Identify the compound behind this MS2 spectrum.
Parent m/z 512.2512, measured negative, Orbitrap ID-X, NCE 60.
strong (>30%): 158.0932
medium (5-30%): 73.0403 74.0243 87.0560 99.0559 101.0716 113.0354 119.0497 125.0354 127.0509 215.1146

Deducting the [M-H]- adduct from the precursor gives 512.2512 + 1.0073 = 513.2585 Da.
Mass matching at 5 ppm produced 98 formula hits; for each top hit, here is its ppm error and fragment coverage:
C26H35N5O6 -0.5 ppm, 100%
C18H39N7O8S +0.8 ppm, 100%
C21H36ClN9O4 +1.2 ppm, 100%
Candidate C26H35N5O6 preferred (-0.5 ppm, RDBE 12); candidates such as C18H39N7O8S achieve the same coverage only with more heteroatom kinds.
Here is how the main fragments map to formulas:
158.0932 C6H12N3O2-, loss of C20H22N2O4
127.0509 C5H7N2O2-, loss of C21H27N3O4
101.0716 C4H9N2O-, loss of C22H25N3O5
87.0560 C3H7N2O-, loss of C23H27N3O5
73.0403 C2H5N2O-, loss of C24H29N3O5
Fragment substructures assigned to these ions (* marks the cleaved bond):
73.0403 *NC(=O)C(*)N
Chemical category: Organic acids and derivatives > Carboxylic acids and derivatives > Amino acids, peptides, and analogues
Assigned: DAMGO / C26H35N5O6 / c1ccccc1CC(C(=O)NCCO)N(C)C(=O)CNC(=O)C(C)NC(=O)C(N)Cc1ccc(O)cc1
